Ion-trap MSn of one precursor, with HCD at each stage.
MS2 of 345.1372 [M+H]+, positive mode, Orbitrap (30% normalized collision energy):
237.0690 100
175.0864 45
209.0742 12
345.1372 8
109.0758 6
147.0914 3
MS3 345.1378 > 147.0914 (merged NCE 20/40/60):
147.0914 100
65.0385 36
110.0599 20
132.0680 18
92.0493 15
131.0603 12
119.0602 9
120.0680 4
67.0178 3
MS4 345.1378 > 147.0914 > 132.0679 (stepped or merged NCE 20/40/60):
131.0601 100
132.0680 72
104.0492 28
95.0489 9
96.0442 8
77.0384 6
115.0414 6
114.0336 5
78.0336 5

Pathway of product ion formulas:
C17H21N4O2S+ -(C8H10N2O2S)-> C9H11N2+ -(CH3)-> C8H8N2+
{"formula": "C17H20N4O2S", "smiles": "Cc1cccnc1NC(=O)CC1CSc2nc(C(C)C)cc(=O)n21"}
